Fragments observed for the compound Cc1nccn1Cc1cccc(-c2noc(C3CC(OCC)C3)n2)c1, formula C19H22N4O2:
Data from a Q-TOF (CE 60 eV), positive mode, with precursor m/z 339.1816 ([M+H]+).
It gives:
{"moz": [77.0391, 78.0341, 89.0392, 102.0469, 104.0498, 115.0550, 116.0499, 130.0651, 131.0609, 132.0448, 185.0713], "I": [102, 29, 85, 61, 52, 24, 131, 24, 183, 971, 999]}
CCS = 192.4
